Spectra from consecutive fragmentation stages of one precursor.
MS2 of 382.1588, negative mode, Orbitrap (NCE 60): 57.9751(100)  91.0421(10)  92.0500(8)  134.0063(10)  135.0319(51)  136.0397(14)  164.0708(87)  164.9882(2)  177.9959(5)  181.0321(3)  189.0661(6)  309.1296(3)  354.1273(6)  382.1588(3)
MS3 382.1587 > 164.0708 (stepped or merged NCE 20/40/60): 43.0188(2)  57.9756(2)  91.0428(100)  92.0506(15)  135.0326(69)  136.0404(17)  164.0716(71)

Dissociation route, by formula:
C21H24N3O2S- -(C12H14N2S)-> C9H10NO2-
1. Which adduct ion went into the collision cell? [M-H]-
2. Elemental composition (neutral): C21H25N3O2S
3. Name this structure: 4-[(4-Benzyl-piperazine-1-carbothioyl)-amino]-benzoic acid ethyl ester
4. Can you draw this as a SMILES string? CCOC(=O)c1ccc(NC(=S)N2CCN(Cc3ccccc3)CC2)cc1
